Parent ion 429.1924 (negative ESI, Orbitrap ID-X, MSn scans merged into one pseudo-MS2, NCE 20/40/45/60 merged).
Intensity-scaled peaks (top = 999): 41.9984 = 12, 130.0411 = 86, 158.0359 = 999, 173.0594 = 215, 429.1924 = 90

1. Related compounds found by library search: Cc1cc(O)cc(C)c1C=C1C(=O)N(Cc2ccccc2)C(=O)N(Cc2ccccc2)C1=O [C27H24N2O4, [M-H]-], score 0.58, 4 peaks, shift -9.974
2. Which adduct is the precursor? [M-H]-
3. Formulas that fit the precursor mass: C25H26N4O3 (-1.9 ppm), C17H27FN6O6 (+4.8 ppm), C23H33F3S2 (+4.9 ppm); 73 CHNOPSFCl formulas within 5 ppm
4. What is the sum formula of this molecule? C25H26N4O3
5. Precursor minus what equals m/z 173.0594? C16H18NO2
6. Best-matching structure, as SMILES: CC(=O)Nc1ccc(-c2noc(C3CCN(C(=O)C4(c5ccccc5)CC4)CC3)n2)cc1
7. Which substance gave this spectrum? N-(4-{5-[1-(1-PHENYLCYCLOPROPANECARBONYL)PIPERIDIN-4-YL]-1,2,4-OXADIAZOL-3-YL}PHENYL)ACETAMIDE
